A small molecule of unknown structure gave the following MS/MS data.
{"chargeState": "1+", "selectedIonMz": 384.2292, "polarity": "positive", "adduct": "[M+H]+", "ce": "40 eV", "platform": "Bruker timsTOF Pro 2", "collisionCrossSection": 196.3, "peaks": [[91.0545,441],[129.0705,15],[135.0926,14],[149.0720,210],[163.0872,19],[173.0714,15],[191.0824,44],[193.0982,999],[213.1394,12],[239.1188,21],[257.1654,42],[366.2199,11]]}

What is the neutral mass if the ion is [M+H]+? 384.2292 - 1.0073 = 383.2219 Da.
46 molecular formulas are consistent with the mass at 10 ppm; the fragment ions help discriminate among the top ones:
C15H29N9OS +0.9 ppm, 99%
C20H34NO4P -1.6 ppm, 100%
C22H29N3O3 +2.7 ppm, 100%
Coverage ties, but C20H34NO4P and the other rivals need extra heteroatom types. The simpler C22H29N3O3 is right (+2.7 ppm; RDBE 10).
What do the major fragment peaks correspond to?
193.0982 C10H13N2O2+, loss of C12H17NO
191.0824 C10H11N2O2+, loss of C12H19NO
149.0720 C8H9N2O+, loss of C14H21NO2
91.0545 C7H7+, loss of C15H23N3O3; benzyl/tropylium
Portions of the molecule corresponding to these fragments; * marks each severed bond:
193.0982 *C(=O)c1nn(C)c2c1CC(C)OC2C
191.0824 *C(=O)c1nn(C)c2c1CC(C)OC2C
91.0545 *Cc1ccccc1
So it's CC1Cc2c(C(=O)N(Cc3ccccc3)CC3(CO)CC3)nn(C)c2C(C)O1, which fits C22H29N3O3.
